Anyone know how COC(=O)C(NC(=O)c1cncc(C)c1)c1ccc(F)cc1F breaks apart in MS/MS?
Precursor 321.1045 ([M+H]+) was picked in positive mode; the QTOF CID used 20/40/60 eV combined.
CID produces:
321.105 100 C16H15F2N2O3+
261.084 57 C14H11F2N2O+
241.077 12 C14H10FN2O+
147.056 44 C8H7N2O+
122.060 11 C7H8NO+
119.061 6 C7H7N2+
93.058 23 C6H7N+
92.050 18 C6H6N+
